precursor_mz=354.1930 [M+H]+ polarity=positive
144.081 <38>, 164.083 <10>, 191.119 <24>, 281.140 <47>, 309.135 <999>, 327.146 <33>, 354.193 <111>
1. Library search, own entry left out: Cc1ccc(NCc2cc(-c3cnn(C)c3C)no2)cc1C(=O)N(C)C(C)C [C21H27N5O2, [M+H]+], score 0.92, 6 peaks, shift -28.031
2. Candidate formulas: C19H23N5O2 (+1.6 ppm), C16H24FN5O3 (-1.7 ppm), C18H27NO6 (+5.3 ppm), C12H28N5O5P (+8.3 ppm), C14H21F2N9 (-8.7 ppm); 35 CHNOPSFCl formulas within 10 ppm
3. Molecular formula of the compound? C19H23N5O2
4. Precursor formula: C19H24N5O2+
5. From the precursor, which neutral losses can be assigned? C2H7N (dimethylamine or ethylamine) to 309.135
6. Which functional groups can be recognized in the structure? amide, aniline nitrogen, benzene ring, pyrazole
7. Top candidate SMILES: Cc1ccc(C(=O)N(C)C)cc1NCc1cc(-c2cnn(C)c2C)no1
8. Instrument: Bruker timsTOF Pro 2
9. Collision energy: 20 eV
10. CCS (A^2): 184.9
